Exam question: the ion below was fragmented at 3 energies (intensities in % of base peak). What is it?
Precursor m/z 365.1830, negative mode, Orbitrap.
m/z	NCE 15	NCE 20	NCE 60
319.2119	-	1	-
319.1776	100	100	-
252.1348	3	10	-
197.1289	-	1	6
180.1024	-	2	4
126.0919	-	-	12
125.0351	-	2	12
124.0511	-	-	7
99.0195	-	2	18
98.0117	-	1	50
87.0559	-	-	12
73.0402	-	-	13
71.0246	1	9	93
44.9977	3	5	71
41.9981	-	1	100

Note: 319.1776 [C16H23N4O3-] is the top peak at low CE, replaced by 41.9981 [CNO-] once the energy is high.
- Adduct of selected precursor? [M+HCOO]-
- What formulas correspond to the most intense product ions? 319.1776 C16H23N4O3-; 126.0919 C7H12NO-; 125.0351 C5H5N2O2-; 87.0559 C3H7N2O-; 71.0246 C2H3N2O-; 41.9981 CNO-
- Elemental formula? C16H24N4O3
- What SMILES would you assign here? O=C(NC(C)C(=O)NCc1nc(C2CC2)no1)C1CCCCC1
- What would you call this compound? 2-(cyclohexylformamido)-N-[(3-cyclopropyl-1,2,4-oxadiazol-5-yl)methyl]propanamide
